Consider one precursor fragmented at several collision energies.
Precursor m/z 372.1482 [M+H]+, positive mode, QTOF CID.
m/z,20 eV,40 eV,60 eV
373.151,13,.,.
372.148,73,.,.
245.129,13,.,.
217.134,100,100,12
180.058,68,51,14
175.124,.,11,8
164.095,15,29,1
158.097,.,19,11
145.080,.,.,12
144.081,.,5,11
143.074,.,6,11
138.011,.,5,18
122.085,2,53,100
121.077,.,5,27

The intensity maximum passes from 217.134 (C13H17N2O+) at low energy to 122.085 (C7H10N2+) at high energy.
Peak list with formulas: 245.129 C14H17N2O2+, 217.134 C13H17N2O+, 180.058 C10H11ClN+, 175.124 C11H15N2+, 158.097 C11H12N+, 144.081 C10H10N+, 143.074 C10H9N+, 138.011 C7H5ClN+
Which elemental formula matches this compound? C20H22ClN3O2
Any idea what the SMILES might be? CC(=O)Nc1ccc(NC2CCCN(c3ccccc3Cl)C2=O)cc1C
